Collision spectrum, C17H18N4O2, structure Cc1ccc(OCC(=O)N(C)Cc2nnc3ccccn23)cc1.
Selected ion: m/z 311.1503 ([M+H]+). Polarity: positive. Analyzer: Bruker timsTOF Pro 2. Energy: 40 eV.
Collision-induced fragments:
(133.0639 1.00) "C9H9O+";(160.0512 0.44) "C8H6N3O+";(132.0561 0.41) "C7H6N3+";(161.0829 0.39) "C8H9N4+";(120.0561 0.18) "C6H6N3+";(121.0651 0.18) "C8H9O+";(91.0546 0.10) "C7H7+";(93.0703 0.06) "C7H9+";(93.0450 0.06);(203.0931 0.05) "C10H11N4O+";
(78.0341 0.03);(111.0557 0.02)
Collision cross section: 165.9
